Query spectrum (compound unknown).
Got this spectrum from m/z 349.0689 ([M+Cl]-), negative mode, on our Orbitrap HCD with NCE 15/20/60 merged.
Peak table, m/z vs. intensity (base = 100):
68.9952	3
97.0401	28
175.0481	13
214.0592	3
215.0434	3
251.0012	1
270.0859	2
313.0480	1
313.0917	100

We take [M+Cl]-, so the intact neutral weighs 349.0689 - 34.9694 = 314.0995 Da.
We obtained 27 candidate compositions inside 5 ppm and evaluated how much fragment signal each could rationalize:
C8H19FN6O2S2 0.0 ppm, 95%
C13H13F3N4O2 +1.4 ppm, 98%
C11H10N10O2 +2.2 ppm, 97%
C10H14F4N4O3 -2.2 ppm, 94%
C10H20ClFN4O2S +4.9 ppm, 97%
Flag: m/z 68.9952 has no C11H10N10O2-derived formula; C13H13F3N4O2 gives CF3-.
C13H13F3N4O2 accounts for the largest share of fragment intensity and is selected (+1.4 ppm, RDBE 8).
Proposed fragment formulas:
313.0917 C13H12F3N4O2-, loss of hydrogen chloride (ClH)
215.0434 C9H6F3N2O-, loss of C4H7ClN2O
214.0592 C9H7F3N3-, loss of C4H6ClNO2
175.0481 C7H6F3N2-, loss of C6H7ClN2O2
97.0401 C4H5N2O-, loss of C9H8ClF3N2O
The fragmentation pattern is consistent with Cc1cc(NC(=O)Cn2nc(C(F)(F)F)cc2C2CC2)no1, formula C13H13F3N4O2.
